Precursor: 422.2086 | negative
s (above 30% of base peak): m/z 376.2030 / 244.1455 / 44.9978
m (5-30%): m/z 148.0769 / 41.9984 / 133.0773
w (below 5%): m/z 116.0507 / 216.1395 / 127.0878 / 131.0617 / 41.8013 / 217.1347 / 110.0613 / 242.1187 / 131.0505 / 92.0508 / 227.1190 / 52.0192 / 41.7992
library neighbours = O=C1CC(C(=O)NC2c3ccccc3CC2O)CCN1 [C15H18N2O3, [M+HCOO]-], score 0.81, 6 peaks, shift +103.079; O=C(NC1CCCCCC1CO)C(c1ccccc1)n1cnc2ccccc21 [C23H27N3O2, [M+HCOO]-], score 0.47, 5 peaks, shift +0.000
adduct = [M+HCOO]-
candidate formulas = C23H27N3O2 (+0.2 ppm), C15H29ClFN7O (-0.6 ppm), C15H28F5N3O2 (+0.6 ppm), C20H31ClF3N (+1.8 ppm), C18H28ClN7 (+2.5 ppm); 23 CHNOPSFCl formulas within 5 ppm
formula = C23H27N3O2
fragments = 376.2030 C23H26N3O2-, 244.1455 C14H18N3O-, 148.0769 C9H10NO-
smiles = O=C(NC1CC1c1cccnc1)C1CCN(C(=O)CCc2ccccc2)CC1
instrument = Orbitrap ID-X, MSn scans merged into one pseudo-MS2
collision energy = merged NCE 15/20/40/60
